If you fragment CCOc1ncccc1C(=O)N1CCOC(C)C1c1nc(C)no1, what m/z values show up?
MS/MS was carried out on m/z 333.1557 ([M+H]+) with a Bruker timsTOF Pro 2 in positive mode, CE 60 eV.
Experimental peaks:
mz I(rel)
122.024 100
94.029 90
100.076 10
66.035 6
124.040 3
112.040 3
80.050 3
67.018 3
78.035 2
